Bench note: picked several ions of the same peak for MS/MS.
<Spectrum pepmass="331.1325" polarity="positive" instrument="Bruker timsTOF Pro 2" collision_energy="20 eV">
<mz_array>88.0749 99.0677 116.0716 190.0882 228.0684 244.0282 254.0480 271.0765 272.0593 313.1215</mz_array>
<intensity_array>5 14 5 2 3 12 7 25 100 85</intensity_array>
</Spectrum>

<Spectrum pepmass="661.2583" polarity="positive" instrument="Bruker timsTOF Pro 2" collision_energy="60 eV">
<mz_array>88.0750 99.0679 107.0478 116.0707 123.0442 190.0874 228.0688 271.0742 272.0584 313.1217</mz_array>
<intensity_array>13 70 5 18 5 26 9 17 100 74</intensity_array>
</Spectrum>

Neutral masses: 330.1252 from 331.1325 as [M+H]+; 330.1255 from 661.2583 as [2M+H]+.
From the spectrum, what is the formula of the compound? C14H22N2O5S. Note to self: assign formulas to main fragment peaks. from the [2M+H]+ precursor, 313.1217 C14H21N2O4S+; 272.0584 C11H14NO5S+; 271.0742 C11H15N2O4S+; 190.0874 C11H12NO2+; 116.0707 C5H10NO2+. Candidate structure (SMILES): CC(C)NS(=O)(=O)c1ccc(OCC(=O)NCCCO)cc1.
